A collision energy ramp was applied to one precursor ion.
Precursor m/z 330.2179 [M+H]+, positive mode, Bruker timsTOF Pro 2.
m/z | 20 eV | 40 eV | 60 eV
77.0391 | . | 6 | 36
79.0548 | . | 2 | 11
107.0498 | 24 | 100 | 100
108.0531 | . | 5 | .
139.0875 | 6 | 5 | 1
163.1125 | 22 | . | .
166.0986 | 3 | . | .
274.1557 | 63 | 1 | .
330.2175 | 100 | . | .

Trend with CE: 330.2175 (C19H28N3O2+) dominant early, 107.0498 (C7H7O+) dominant late.
{"formula": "C19H27N3O2", "smiles": "n1nc(C)oc1C1CCCN(Cc2cccc(OC(C)(C)C)c2)C1", "name": "1-{[3-(tert-butoxy)phenyl]methyl}-3-(5-methyl-1,3,4-oxadiazol-2-yl)piperidine"}
